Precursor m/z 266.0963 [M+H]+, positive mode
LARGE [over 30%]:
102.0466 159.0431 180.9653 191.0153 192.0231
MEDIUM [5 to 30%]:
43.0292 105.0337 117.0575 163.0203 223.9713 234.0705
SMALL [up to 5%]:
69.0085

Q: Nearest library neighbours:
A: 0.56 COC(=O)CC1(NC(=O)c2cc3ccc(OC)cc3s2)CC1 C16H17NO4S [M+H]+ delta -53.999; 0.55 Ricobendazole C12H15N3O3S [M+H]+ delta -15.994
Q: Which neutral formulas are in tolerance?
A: C12H12F5N (+0.1 ppm), C10H9F2N7 (+1.0 ppm), C6H14F3N3O5 (+1.8 ppm), C12H15N3O2S (+2.0 ppm), C10H17FNO4P (+4.2 ppm); 13 CHNOPSFCl formulas within 5 ppm
Q: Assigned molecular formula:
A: C12H15N3O2S
Q: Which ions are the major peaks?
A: 234.0705 C11H12N3OS+; 192.0231 C8H6N3OS+
Q: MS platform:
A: Orbitrap ID-X
Q: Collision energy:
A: NCE 60%
